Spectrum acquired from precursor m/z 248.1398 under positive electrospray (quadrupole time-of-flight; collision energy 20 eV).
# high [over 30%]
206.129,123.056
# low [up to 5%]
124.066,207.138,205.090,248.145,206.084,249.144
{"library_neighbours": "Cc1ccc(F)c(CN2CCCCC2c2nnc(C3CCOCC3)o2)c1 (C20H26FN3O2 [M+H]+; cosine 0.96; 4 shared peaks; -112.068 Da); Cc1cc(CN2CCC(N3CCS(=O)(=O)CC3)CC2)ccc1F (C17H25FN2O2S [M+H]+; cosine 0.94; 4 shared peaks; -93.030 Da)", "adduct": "[M+H-H2O]+", "neutral_mass": "265.1426", "formula": "C13H19N3O3", "smiles": "Cc1cc(C(=O)N2CCCCC2CC(=O)O)nn1C"}
